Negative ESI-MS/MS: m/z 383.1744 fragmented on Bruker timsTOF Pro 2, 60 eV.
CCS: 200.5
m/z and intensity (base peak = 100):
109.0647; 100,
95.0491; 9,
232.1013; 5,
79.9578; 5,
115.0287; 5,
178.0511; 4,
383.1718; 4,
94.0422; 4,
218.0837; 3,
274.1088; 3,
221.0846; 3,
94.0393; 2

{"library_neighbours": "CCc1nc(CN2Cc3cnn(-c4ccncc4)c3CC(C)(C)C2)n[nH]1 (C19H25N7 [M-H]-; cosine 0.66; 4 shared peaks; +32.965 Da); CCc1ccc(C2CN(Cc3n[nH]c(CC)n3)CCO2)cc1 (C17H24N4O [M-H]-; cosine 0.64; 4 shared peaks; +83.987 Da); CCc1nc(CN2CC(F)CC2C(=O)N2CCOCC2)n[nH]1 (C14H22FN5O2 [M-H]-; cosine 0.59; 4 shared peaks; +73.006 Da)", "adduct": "[M-H]-", "neutral_mass": "384.1829", "candidate_formulas": "C14H30Cl2N6O2 (+2.5 ppm), C13H30ClN6O3P (+2.9 ppm), C20H25ClN6 (-3.2 ppm), C14H33N4O2PS2 (+8.9 ppm); 81 CHNOPSFCl formulas within 10 ppm", "formula": "C20H25ClN6", "smiles": "CCc1nc(CN2Cc3cnn(-c4ccccc4Cl)c3CC(C)(C)C2)n[nH]1"}
